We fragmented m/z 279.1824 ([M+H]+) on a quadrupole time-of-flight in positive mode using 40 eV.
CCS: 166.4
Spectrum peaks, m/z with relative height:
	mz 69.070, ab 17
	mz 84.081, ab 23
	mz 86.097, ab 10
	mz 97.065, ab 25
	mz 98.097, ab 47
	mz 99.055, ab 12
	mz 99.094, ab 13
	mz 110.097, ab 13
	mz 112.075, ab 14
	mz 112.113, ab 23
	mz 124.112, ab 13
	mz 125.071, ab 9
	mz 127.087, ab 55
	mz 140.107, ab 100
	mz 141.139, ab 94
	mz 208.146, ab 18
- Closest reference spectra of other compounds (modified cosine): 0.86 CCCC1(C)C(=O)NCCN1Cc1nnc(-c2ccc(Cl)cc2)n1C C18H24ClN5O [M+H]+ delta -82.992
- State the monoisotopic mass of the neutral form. 278.1743
- Which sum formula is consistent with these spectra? C14H22N4O2
- Composition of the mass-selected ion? C14H23N4O2+
- Predicted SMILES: n1oc(C2CC2)nc1CN1CCNC(=O)C1(C)CCC
